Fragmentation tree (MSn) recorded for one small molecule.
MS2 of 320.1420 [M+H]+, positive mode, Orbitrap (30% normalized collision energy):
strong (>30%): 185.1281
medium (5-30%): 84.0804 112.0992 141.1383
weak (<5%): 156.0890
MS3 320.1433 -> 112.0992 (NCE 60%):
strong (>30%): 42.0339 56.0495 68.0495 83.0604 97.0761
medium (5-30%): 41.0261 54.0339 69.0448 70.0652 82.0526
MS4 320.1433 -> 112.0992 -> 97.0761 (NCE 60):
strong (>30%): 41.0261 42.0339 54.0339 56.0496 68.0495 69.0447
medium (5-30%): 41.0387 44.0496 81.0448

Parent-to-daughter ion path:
C16H22N3O2S+ -(C10H10NO2S)-> C6H12N2+ -(CH3)-> C5H9N2+
{"formula": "C16H21N3O2S", "smiles": "CC(c1nc2ccccc2s1)N1CCN(CCC(=O)O)CC1"}
